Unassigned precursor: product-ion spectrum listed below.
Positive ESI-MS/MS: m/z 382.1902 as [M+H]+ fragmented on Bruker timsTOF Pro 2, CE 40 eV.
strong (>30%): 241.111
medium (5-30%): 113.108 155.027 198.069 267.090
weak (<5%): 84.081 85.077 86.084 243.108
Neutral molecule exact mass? 381.1819
What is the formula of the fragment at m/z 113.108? C6H13N2+
Loss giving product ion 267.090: C6H13NO
What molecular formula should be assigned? C19H28ClN3O3
Unsaturation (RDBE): 7
List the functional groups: tertiary amine, urea, benzene ring, piperazine, aryl chloride
Can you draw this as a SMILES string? c1(OCCN2CCN(C(=O)NCC3CCCOC3)CC2)ccccc1Cl
